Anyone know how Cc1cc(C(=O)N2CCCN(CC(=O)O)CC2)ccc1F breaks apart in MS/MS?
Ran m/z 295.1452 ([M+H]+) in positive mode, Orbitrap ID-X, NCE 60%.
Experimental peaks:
high (30-100%) at m/z 109.045	137.040.
mid (5-30%) at m/z 127.055	137.050.
low (0-5%) at m/z 83.029.
